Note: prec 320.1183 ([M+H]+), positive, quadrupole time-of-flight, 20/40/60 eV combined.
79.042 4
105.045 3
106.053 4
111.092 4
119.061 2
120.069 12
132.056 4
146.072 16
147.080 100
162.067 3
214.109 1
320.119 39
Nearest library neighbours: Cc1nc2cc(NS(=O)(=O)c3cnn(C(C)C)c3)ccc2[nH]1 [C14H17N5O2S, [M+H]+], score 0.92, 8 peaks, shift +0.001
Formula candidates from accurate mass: C12H11F2N9 (+1.5 ppm), C14H17N5O2S (+2.3 ppm), C17H19FNO2P (-8.5 ppm), C11H13N9O3 (-9.8 ppm); 56 CHNOPSFCl formulas within 10 ppm
What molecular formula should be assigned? C14H17N5O2S
Detected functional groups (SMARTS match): aniline nitrogen; sulfonamide; benzene ring; imidazole
Output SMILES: N(c1ccc2[nH]c(C)nc2c1)S(=O)(=O)c1cn(C(C)C)cn1
Substance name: N-(2-methyl-1H-1,3-benzodiazol-5-yl)-1-(propan-2-yl)-1H-imidazole-4-sulfonamide
